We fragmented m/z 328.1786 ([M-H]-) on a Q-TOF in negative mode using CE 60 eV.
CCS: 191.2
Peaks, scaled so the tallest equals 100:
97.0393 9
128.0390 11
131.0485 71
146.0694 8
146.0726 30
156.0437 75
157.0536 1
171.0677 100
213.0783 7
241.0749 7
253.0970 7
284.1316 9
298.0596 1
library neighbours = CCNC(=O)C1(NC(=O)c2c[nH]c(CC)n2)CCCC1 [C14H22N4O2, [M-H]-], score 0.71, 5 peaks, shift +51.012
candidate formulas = C9H25ClFN9O (+1.3 ppm), C17H23N5O2 (+2.1 ppm), C14H27ClF3N3 (+4.0 ppm); 26 CHNOPSFCl formulas within 10 ppm
formula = C17H23N5O2
fragments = 284.1316 C15H16N4O2-, 213.0783 C11H9N4O-, 171.0677 C9H7N4-, 146.0726 C8H8N3-, 128.0390 C8H4N2-
groups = amide, lactam, piperazine, pyrazole
smiles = C(=O)(c1cc(-c2ccn(C)c2)[nH]n1)N1CCNC(=O)C1CC(C)C
